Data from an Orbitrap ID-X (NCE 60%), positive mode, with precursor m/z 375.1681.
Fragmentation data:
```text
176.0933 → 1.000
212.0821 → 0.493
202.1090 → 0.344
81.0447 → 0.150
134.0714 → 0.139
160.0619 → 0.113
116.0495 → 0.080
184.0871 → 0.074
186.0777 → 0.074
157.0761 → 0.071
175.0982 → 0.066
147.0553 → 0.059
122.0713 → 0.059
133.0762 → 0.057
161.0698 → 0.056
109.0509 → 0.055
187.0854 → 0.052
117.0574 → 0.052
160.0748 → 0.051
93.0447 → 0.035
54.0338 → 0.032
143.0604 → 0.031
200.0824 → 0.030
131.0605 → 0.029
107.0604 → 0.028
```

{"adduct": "[M+H]+", "formula": "C19H18N8O", "smiles": "Cc1nc2ncnn2c(N2CC(n3nc(-c4ccncc4)ccc3=O)C2)c1C"}
